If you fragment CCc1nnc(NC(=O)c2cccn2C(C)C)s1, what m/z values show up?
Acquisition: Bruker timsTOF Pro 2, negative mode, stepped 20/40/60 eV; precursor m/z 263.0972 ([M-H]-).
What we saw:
263.0980 = 100, 176.0827 = 94, 134.0357 = 34, 221.0506 = 5, 108.0820 = 4, 66.0352 = 4
